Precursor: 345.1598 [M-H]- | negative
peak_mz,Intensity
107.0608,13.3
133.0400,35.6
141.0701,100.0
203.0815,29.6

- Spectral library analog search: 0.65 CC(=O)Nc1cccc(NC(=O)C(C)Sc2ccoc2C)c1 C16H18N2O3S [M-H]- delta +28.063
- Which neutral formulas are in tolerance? C12H28F2N4OS2 (-0.5 ppm), C15H19FN8O (+1.4 ppm), C11H24F2N4O6 (+2.0 ppm), C15H27FN4S2 (+2.8 ppm), C22H22N2O2 (-3.0 ppm); 25 CHNOPSFCl formulas within 5 ppm
- Predicted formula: C22H22N2O2
- Resolved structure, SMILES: CC(C)C(=O)Nc1cccc(NC(=O)Cc2cccc3ccccc23)c1
- So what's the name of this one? 2-methyl-N-{3-[(1-naphthylacetyl)amino]phenyl}propanamide
- MS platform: Orbitrap ID-X
- Energy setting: NCE 60%
